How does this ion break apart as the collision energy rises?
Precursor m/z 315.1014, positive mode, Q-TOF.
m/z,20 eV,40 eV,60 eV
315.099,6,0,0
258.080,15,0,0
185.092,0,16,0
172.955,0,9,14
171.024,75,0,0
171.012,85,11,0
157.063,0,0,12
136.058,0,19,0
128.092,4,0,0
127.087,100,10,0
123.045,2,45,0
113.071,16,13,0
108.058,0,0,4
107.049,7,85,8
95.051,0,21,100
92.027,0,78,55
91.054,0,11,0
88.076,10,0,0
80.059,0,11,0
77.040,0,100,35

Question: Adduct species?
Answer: [M+H-H2O]+
Question: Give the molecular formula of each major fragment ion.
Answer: 258.080 C14H13ClN3+; 127.087 C6H11N2O+; 113.071 C5H9N2O+; 107.049 C7H7O+; 77.040 C6H5+
Question: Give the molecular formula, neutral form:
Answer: C16H17ClN4O2
Question: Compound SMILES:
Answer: N#Cc1ccc(N2CCN(C(=O)C3CCC(=O)N3)CC2)c(Cl)c1
